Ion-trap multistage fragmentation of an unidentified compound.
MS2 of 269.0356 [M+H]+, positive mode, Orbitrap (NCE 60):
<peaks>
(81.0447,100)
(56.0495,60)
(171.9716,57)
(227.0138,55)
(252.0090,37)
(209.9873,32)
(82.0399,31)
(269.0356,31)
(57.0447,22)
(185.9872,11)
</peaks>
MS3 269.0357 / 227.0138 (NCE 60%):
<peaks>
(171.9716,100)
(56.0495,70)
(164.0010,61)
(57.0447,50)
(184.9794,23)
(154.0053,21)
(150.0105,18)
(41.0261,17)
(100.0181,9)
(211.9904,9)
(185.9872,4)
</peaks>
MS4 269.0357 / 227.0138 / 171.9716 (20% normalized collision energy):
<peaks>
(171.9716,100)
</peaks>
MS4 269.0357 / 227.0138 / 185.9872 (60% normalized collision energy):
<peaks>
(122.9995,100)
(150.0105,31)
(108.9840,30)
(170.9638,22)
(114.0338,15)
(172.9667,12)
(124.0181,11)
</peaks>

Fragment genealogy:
C11H11Cl2N4+, minus CH2N2 gives C10H9Cl2N2+, minus C3H5N gives C7H4Cl2N+
C11H11Cl2N4+, minus CH2N2 gives C10H9Cl2N2+, minus C2H3N gives C8H6Cl2N+
Q: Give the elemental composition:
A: C11H10Cl2N4
Q: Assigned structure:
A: CNc1cc(-c2cccc(Cl)c2Cl)nc(N)n1
